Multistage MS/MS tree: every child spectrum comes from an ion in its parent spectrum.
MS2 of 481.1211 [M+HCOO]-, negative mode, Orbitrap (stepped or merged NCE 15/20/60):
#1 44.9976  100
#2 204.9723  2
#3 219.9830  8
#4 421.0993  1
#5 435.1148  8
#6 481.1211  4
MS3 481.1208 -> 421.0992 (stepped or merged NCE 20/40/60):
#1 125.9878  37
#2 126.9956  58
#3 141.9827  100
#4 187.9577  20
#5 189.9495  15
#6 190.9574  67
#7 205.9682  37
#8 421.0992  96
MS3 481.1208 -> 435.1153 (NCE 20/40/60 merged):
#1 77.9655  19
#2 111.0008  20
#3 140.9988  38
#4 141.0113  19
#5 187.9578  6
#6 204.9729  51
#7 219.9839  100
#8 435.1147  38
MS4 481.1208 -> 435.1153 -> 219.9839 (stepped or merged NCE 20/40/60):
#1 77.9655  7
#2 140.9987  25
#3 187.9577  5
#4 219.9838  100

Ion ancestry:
C22H26ClN2O6S- -(C2H4O2)-> C20H22ClN2O4S-
C22H26ClN2O6S- -(CH2O2)-> C21H24ClN2O4S- -(C14H17NO)-> C7H7ClNO3S-
{"formula": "C21H25ClN2O4S", "smiles": "COc1ccc(Cl)cc1S(=O)(=O)N1CCC(C(=O)NCCc2ccccc2)CC1"}
